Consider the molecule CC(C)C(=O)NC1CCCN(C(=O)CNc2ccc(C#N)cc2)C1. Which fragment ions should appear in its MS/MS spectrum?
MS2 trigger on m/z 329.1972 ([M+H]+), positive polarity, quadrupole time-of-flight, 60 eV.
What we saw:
intense (> 30 %)	84.0810	131.0609
moderate (5–30 %)	77.0383	102.0340	104.0498
faint (≤ 5 %)	154.1229
CCS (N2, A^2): 184.0
